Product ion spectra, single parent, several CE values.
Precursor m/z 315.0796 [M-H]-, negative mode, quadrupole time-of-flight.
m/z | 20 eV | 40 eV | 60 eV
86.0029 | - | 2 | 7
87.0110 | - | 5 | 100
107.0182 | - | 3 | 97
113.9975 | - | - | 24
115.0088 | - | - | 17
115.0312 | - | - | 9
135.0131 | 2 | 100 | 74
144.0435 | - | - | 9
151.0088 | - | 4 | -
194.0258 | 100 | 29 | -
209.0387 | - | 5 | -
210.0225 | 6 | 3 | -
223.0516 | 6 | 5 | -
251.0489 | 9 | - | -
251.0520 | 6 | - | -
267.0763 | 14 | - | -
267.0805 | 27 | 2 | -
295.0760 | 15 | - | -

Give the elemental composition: C13H14F2N2O5
Structure, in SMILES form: N(CC(C)O)C(=O)C(=O)Nc1cc(C(=O)OC)c(F)cc1F
